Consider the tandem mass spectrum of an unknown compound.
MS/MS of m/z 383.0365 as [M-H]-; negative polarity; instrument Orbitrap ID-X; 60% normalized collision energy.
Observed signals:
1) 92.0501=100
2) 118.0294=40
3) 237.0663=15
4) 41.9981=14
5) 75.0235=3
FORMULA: C20H14Cl2N2O2
SMILES: O=C(Nc1ccccc1)c1ccc(NC(=O)c2ccc(Cl)cc2Cl)cc1
